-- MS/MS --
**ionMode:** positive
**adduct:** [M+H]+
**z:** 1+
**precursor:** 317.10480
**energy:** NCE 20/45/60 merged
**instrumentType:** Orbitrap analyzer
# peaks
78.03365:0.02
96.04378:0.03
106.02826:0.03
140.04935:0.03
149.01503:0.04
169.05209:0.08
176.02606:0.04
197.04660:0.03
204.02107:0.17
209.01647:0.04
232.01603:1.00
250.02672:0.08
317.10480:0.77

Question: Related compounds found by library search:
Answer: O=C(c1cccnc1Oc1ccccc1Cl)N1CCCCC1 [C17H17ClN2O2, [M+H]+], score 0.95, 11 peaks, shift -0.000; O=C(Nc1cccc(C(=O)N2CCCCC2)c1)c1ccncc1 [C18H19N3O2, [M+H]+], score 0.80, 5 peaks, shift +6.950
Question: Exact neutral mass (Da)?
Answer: 316.0979
Question: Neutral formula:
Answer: C17H17ClN2O2
Question: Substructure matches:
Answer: imide, aniline nitrogen, benzene ring, aryl chloride
Question: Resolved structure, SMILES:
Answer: Cc1ccc(NCN2C(=O)C3C4C=CC(C4)C3C2=O)cc1Cl
